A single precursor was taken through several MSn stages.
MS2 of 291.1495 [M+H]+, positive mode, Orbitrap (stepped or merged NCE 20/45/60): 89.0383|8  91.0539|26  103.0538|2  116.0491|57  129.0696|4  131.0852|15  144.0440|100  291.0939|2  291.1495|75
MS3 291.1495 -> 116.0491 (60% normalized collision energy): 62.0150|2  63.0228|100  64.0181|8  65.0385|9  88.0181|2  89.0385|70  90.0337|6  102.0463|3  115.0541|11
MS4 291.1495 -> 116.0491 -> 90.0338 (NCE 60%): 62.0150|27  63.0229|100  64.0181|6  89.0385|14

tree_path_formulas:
C19H19N2O+ -(C11H13NO)-> C8H6N+ -(C2H2)-> C6H4N+
Question: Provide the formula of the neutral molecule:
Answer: C19H18N2O
Question: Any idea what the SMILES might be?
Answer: Cc1c(C#N)cccc1C(=O)N1CCC(c2ccccc2)C1
